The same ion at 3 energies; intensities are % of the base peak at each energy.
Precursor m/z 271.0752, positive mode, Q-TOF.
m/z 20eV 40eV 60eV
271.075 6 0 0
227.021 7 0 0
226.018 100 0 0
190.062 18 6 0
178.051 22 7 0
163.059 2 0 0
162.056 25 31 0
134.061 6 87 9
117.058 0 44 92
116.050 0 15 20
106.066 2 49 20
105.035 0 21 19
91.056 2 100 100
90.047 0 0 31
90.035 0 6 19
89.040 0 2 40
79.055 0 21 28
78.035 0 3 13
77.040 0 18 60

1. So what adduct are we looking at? [M+H]+
2. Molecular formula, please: C11H14N2O4S
3. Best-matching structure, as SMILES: O1CCN(c2ccc(S(=O)(=O)N(C)C)cc2)C1=O
